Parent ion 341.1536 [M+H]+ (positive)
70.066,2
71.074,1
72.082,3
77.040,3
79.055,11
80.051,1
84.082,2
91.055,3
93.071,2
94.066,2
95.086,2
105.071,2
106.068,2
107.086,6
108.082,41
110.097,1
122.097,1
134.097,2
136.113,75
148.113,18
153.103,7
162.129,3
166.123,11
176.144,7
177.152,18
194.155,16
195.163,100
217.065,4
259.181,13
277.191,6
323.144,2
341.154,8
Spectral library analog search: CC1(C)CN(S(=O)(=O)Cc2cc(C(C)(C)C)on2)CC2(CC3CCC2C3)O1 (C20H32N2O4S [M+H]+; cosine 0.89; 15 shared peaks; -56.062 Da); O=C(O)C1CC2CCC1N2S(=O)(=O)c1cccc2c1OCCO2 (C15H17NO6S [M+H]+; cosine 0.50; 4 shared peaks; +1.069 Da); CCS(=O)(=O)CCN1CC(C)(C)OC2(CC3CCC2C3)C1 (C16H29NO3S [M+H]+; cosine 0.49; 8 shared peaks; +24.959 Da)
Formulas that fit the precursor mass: C16H24N2O4S (+1.9 ppm), C13H22F6O3 (-2.9 ppm), C18H25ClO4 (+6.4 ppm), C15H27F2O2PS (+7.6 ppm), C9H16F4N10 (-9.5 ppm); 59 CHNOPSFCl formulas within 10 ppm
Suggest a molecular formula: C16H24N2O4S
Please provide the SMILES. CC1(C)CN(S(=O)(=O)Cc2ccon2)CC2(CC3CCC2C3)O1
MS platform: Bruker timsTOF Pro 2
Energy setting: 20/40/60 eV combined
Collision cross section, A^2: 189.7
